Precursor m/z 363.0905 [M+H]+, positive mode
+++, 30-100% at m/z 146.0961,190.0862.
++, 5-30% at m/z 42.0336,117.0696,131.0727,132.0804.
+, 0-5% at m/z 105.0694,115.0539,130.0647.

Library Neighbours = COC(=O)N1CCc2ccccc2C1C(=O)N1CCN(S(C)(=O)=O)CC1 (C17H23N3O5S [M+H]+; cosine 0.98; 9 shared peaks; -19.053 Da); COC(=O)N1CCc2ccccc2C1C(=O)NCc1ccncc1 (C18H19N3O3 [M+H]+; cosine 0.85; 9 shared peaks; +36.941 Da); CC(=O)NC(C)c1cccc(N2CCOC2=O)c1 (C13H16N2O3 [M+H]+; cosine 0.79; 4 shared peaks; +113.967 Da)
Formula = C18H16ClFN2O3
Rdbe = 11
Smiles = COC(=O)N1CCc2ccccc2C1C(=O)Nc1ccc(F)c(Cl)c1
Instrument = Orbitrap ID-X
Collision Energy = NCE 60
